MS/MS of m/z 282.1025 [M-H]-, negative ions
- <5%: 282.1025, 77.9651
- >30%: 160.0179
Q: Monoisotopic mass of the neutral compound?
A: 283.1103
Q: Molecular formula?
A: C11H17N5O2S
Q: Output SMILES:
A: Cc1nn(C)c(C)c1CNS(=O)(=O)c1ccnn1C
Q: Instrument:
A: Orbitrap ID-X
Q: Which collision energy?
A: 30% (normalized)
